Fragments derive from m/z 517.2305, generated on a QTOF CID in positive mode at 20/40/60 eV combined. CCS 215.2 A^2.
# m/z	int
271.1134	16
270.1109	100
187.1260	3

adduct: [2M+Na]+
formula: C14H17NO3
